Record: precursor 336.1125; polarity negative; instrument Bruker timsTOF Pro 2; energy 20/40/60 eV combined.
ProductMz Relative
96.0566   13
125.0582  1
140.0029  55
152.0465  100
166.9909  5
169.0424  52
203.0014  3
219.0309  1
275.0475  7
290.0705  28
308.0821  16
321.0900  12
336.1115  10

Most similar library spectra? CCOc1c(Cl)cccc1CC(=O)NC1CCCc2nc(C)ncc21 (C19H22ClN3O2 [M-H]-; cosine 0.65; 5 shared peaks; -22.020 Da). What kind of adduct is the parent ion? [M-H]-. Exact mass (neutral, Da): 337.1193. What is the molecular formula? C16H20ClN3O3. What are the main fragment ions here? 321.0900 C15H16ClN3O3-, 308.0821 C14H15ClN3O3-, 290.0705 C14H13ClN3O2-, 169.0424 C9H10ClO-, 166.9909 C8H4ClO2-, 152.0465 C6H6N3O2-, 96.0566 C4H6N3-. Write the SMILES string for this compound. CCOc1c(Cl)cccc1CC(=O)Nc1c(C)nn(C)c1OC. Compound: 2-(3-chloro-2-ethoxyphenyl)-N-(5-methoxy-1,3-dimethyl-1H-pyrazol-4-yl)acetamide.
